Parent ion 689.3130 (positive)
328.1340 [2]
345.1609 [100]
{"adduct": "[2M+H]+", "neutral_mass": "344.1536", "formula": "C19H21FN2O3", "fragments": "345.1609 C19H22FN2O3+", "groups": "amide, methoxy, secondary amine, benzene ring, piperazine, aryl fluoride", "smiles": "COc1cc(OC)cc(C(=O)N2CCNCC2c2cccc(F)c2)c1", "instrument": "Bruker timsTOF Pro 2", "collision_energy": "20 eV", "ccs": "265.1"}
